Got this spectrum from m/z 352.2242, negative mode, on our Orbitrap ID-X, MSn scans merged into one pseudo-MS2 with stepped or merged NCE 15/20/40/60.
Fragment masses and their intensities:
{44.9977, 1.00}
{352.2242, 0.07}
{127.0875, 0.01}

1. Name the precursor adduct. [M+HCOO]-
2. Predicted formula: C17H29N3O2
3. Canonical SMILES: CC1CN(C(=O)NC2CCC3CCCCC3C2)CC1C(N)=O
